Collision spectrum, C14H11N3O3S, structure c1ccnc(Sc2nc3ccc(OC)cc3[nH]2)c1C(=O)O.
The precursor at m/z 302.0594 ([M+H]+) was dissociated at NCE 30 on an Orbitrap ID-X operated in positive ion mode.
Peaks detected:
DOMINANT (30-100%): 62.0181, 258.0693, 284.0489, 302.0593 | INTERMEDIATE (5-30%): 138.0003, 148.0626, 165.0654
